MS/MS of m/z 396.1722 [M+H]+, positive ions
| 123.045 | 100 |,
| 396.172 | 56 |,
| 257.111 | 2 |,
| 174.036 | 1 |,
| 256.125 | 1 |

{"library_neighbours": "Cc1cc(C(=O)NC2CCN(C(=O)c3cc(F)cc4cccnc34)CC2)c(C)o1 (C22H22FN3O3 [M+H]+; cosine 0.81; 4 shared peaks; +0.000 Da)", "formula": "C22H22FN3O3", "smiles": "Cc1cc(C(=O)NC2CCN(C(=O)c3cnc4ccc(F)cc4c3)CC2)c(C)o1", "instrument": "Bruker timsTOF Pro 2", "collision_energy": "20 eV", "ccs": "201.3"}
